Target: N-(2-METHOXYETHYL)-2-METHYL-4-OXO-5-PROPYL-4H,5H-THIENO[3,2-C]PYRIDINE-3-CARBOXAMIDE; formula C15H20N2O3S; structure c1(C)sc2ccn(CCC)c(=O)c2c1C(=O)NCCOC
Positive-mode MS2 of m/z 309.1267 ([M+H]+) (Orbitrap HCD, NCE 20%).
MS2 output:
High [above 30% of base peak]: [234.059 [C12H12NO2S+] / 252.069 / 291.117 [C15H19N2O2S+] / 309.127 [C15H21N2O3S+]]
Mid [5-30%]: [233.075 [C12H13N2OS+] / 277.101 [C14H17N2O2S+]]
Low [below 5%]: [59.049 [C3H7O+]]
